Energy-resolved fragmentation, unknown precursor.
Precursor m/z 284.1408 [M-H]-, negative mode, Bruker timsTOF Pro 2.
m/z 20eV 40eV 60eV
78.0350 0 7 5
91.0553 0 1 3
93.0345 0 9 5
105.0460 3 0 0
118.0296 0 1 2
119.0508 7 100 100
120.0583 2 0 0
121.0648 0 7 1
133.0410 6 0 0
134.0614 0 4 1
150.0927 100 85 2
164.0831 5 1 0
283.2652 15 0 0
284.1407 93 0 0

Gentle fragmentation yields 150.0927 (C9H12NO-) as the main ion, while stronger fragmentation makes 119.0508 (C8H7O-) the main ion.
Question: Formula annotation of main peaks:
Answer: 150.0927 C9H12NO-, 119.0508 C8H7O-
Question: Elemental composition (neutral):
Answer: C16H19N3O2
Question: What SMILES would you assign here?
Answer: CC(c1cccc(O)c1)N(C)C(=O)NCc1cccnc1
